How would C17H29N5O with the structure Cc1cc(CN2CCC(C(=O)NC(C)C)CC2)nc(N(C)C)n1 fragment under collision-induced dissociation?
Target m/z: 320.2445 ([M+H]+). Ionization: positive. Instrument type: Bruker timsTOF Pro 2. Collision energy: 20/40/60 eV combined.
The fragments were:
94.065:3 96.081:12 98.060:4 108.068:5 112.076:5 123.092:5 126.092:5 136.087:6 138.103:22 140.108:3 150.103:9 151.111:22 154.123:3 179.130:3 183.150:9 231.160:3 233.176:10 243.160:3 261.171:42 320.245:100
